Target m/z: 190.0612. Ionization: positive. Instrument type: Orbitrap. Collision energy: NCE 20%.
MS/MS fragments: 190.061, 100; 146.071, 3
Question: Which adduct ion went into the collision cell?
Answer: [M+H]+
Question: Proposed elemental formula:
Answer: C9H7N3O2
Question: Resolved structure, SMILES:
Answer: O=C(O)c1ccc(-n2cnnc2)cc1
Question: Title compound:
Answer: 4-(4H-1,2,4-triazol-4-yl)benzoic acid
